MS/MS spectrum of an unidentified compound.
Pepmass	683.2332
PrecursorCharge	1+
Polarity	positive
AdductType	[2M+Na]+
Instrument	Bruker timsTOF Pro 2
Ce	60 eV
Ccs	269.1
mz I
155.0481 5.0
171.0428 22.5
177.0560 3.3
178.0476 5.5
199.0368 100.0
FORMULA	C17H18N2O5
SMILES	CC(C)c1cc(C(=O)NC(C(=O)O)c2ccc3c(c2)CCO3)no1
NAME	2-(2,3-dihydro-1-benzofuran-5-yl)-2-{[5-(propan-2-yl)-1,2-oxazol-3-yl]formamido}acetic acid
